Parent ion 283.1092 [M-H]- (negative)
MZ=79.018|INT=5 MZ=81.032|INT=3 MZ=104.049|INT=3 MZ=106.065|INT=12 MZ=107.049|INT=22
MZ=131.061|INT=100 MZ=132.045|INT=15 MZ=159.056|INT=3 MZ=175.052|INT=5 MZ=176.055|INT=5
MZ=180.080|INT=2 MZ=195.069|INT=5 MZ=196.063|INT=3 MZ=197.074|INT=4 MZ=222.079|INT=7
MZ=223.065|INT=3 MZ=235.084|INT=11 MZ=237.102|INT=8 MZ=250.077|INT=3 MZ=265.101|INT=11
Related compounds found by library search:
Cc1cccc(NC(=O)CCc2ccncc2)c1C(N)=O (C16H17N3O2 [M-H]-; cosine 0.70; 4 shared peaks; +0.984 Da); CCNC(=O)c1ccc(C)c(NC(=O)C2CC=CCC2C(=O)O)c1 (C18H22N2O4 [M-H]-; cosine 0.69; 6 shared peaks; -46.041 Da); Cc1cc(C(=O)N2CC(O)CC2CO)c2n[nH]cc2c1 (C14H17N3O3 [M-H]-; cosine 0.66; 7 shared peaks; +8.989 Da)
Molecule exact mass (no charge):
284.1161
Formula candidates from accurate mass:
C16H16N2O3 (+1.4 ppm), C7H21N6O2PS (-6.9 ppm), C14H13FN6 (-7.4 ppm); 33 CHNOPSFCl formulas within 10 ppm
Candidate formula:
C16H16N2O3
Interpreted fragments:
265.101 C16H13N2O2-; 237.102 C15H13N2O-; 222.079 C14H10N2O-; 195.069 C13H9NO-; 132.045 C8H6NO-; 131.061 C8H7N2-; 107.049 C7H7O-; 106.065 C7H8N-
From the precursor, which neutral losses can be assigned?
H2O (water) to 265.101
Tentative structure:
c1cc(C(N)=O)c(NC(=O)c2ccoc2C2CC2)cc1C
Library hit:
N-(2-carbamoyl-5-methylphenyl)-2-cyclopropylfuran-3-carboxamide
Instrument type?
Bruker timsTOF Pro 2
CE:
40 eV
CCS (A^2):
182.3
